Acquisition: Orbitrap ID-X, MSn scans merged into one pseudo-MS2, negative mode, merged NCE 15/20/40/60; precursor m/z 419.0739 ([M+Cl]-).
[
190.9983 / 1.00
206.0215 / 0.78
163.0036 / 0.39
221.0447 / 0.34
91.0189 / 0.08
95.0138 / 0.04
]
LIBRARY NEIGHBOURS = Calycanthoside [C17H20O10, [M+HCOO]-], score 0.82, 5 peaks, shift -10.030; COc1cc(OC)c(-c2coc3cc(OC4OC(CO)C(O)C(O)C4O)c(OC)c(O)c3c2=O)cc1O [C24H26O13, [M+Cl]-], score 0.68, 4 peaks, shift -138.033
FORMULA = C17H20O10
FRAGMENTS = 221.0447 C11H9O5-, 206.0215 C10H6O5-, 95.0138 C5H3O2-
CLASS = Coumarins and derivatives / Coumarin glycosides
SMILES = COc1cc2ccc(=O)oc2c(OC2OC(CO)C(O)C(O)C2O)c1OC
NAME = 6,7-dimethoxy-8-[(2S,3R,4S,5S,6R)-3,4,5-trihydroxy-6-(hydroxymethyl)oxan-2-yl]oxychromen-2-one
MAIN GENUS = Salsola
